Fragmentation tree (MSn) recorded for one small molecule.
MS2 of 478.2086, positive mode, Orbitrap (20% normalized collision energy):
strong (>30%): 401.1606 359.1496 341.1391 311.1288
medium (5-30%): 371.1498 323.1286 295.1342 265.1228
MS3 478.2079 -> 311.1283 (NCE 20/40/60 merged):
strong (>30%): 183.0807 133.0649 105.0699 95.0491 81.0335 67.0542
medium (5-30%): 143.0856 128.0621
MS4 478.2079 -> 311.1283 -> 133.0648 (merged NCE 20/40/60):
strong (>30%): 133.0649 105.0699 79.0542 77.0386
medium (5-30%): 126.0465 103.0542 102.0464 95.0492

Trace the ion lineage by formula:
C24H32NO9+ -(C5H13NO5)-> C19H19O4+ -(C10H10O3)-> C9H9O+
Adduct	[M+NH4]+
Formula	C24H28O9
Np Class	Terpenoids; Diterpenoids
Name	Teucryeminone
Smiles	CC(=O)OCC12C(=O)CC(C)C3(CC(c4ccoc4)OC3=O)C1CCC(OC(C)=O)C21CO1
